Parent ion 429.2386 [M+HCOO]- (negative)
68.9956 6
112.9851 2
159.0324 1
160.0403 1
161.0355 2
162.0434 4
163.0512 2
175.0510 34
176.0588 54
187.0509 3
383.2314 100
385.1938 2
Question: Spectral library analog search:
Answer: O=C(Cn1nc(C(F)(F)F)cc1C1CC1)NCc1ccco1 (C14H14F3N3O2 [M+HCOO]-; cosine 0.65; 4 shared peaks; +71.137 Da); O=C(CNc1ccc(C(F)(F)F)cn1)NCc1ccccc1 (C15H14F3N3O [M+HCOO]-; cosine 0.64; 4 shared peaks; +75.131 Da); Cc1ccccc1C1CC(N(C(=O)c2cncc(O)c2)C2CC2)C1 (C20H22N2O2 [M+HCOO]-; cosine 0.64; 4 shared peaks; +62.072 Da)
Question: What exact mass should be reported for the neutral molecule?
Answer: 384.2413
Question: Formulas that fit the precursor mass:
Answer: C23H32N2O3 (-2.3 ppm), C16H37FN4OS2 (+2.9 ppm), C16H32N8OS (-4.1 ppm); 22 CHNOPSFCl formulas within 5 ppm
Question: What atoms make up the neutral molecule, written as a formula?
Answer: C23H32N2O3
Question: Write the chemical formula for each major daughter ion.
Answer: 176.0588 C9H8N2O2-, 175.0510 C9H7N2O2-, 162.0434 C8H6N2O2-
Question: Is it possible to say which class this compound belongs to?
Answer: Isoindoles
Question: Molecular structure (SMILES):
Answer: c12cc(O)c3c(c1C(N)=NC2)OC1(C3)C(C)CCC2C(C)(C)C(O)CCC21C
Question: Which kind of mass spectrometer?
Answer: Orbitrap ID-X, MSn scans merged into one pseudo-MS2
Question: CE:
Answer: merged NCE 15/20/40/60
